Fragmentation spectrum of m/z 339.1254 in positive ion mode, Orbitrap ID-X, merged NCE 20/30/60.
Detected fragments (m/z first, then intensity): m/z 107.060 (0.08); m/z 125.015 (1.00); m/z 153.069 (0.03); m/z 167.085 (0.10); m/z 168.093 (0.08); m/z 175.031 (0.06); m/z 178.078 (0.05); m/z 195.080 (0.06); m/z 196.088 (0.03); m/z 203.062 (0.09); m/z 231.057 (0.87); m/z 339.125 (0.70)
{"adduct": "[M+H]+", "neutral_mass": "338.1186", "precursor_ion": "C20H20ClN2O+", "fragments": "231.057 C14H12ClO+, 203.062 C13H12Cl+, 168.093 C13H12+, 167.085 C13H11+, 125.015 C7H6Cl+", "diagnostic_ions": "125.015 = chlorobenzyl", "formula": "C20H19ClN2O", "rdbe": "12", "groups": "secondary amine; benzene ring; pyridine; aryl chloride", "smiles": "Clc1ccc(COc2cccc(CNCc3ccccn3)c2)cc1"}
